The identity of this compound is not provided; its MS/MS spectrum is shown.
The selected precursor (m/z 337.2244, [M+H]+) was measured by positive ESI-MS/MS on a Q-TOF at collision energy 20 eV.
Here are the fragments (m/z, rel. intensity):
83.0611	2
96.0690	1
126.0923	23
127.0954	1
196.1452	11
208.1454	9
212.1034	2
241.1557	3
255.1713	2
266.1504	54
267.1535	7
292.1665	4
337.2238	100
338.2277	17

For [M+H]+ the neutral molecule weighs 337.2244 - 1.0073 = 336.2171.
We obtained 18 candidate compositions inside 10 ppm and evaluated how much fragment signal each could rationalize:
C10H28N10OS +0.9 ppm, 81%
C15H33N2O4P -2.0 ppm, 81%
C17H28N4O3 +2.9 ppm, 81%
C11H29N8O2P +6.0 ppm, 81%
Tie-break: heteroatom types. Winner C17H28N4O3 (+2.9 ppm, RDBE 6); runner-up C10H28N10OS needs more element kinds.
Working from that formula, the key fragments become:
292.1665 C15H22N3O3+, loss of dimethylamine or ethylamine (C2H7N)
266.1504 C13H20N3O3+, loss of C4H9N
208.1454 C11H18N3O+, loss of C6H11NO2
196.1452 C10H18N3O+, loss of C7H11NO2
126.0923 C7H12NO+, loss of C10H17N3O2
Fragment-to-structure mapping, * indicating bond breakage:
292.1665 *CCOC(CNC(=O)COCC1CC1)C(*)c1cncn1C
266.1504 *OC(CNC(=O)COCC1CC1)C(*)c1cncn1C
208.1454 *CC1OCCN(CC)C1c1cncn1C
196.1452 *C1OCCN(CC)C1c1cncn1C
Our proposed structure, O(CC(=O)NCC1OCCN(CC)C1c1cncn1C)CC1CC1, matches the formula C17H28N4O3.
